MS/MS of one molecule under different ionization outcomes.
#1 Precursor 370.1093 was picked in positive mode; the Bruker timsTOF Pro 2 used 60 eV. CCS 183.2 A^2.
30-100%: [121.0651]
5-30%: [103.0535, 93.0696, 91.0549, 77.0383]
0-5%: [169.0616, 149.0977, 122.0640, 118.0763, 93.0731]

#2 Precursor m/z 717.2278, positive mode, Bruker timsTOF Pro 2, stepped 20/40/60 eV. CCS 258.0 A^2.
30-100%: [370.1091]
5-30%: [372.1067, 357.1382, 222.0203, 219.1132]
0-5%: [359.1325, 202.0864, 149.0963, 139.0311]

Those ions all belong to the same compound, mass 347.1201 from 370.1093 as [M+Na]+, 347.1193 from 717.2278 as [2M+Na]+.
FORMULA	C18H21NO4S
FRAGMENTS	from the [2M+Na]+ precursor, 370.1091 C18H21NNaO4S+, 222.0203 C8H9NNaO3S+, 149.0963 C10H13O+
SMILES	CCOc1ccc(C(C)NC(=O)c2ccccc2S(C)(=O)=O)cc1
